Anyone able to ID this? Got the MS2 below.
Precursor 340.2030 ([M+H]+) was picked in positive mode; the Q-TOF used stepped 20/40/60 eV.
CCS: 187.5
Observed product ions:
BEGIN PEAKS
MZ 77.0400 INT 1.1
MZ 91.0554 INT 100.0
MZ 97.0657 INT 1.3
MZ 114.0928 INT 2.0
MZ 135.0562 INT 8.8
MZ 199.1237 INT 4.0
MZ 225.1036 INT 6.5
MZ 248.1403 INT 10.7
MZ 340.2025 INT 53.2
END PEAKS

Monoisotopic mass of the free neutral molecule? 339.1947
Give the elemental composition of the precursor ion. C20H26N3O2+
What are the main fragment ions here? 248.1403 C13H18N3O2+; 225.1036 C14H13N2O+; 135.0562 C7H7N2O+; 91.0554 C7H7+
Which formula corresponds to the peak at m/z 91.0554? C7H7+
NEUTRAL_LOSSES: C7H8 (toluene) to 248.1403
Anything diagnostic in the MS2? 91.0554 = benzyl/tropylium
Molecular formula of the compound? C20H25N3O2
Note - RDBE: 10
List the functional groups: amide, benzene ring, pyrazole
Tentative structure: O=C(c1cc(C2CC2)[nH]n1)N(Cc1ccccc1)CC1CCOCC1
